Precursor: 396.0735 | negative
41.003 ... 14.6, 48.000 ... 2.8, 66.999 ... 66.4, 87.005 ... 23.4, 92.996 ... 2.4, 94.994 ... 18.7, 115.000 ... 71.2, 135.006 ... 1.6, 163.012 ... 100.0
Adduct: [M-H]-
Formula: C16H14F3N5O2S
Fragments: 163.012 C5H2F3N2O-; 41.003 C2HO-
Smiles: n1c(C(F)(F)F)ccc(=O)n1CCNC(=O)c1cc(-c2cccs2)nn1C
Instrument: Orbitrap ID-X, MSn scans merged into one pseudo-MS2
Collision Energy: stepped or merged NCE 15/20/40/60
